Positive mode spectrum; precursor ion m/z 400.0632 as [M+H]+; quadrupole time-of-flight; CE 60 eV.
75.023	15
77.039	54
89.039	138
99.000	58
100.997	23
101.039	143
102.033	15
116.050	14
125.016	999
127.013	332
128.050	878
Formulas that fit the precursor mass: C18H14ClN5O2S (+0.6 ppm), C15H12ClF2N5O4 (+3.3 ppm), C12H19Cl2N5O4S (+6.1 ppm), C10H21Cl2FN3O6P (+7.6 ppm), C14H9F4N7OS (+8.5 ppm); 205 CHNOPSFCl formulas within 10 ppm. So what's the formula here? C18H14ClN5O2S. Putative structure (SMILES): c1ccnc2c(S(=O)(=O)Nc3ncn(Cc4ccc(Cl)cc4)n3)cccc12. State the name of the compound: N-{1-[(4-chlorophenyl)methyl]-1H-1,2,4-triazol-3-yl}quinoline-8-sulfonamide.
